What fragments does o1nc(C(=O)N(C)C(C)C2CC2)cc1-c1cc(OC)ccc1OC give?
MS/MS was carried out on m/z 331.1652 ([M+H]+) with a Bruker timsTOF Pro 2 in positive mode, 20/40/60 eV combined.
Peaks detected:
up to 5% | 77.0392 91.0547 108.0573 122.0367 146.0606 151.0758
5 to 30% | 121.0655 136.0524 204.0690 232.0640 245.0928 331.1670
over 30% | 165.0553 263.1030
CCS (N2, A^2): 260.9
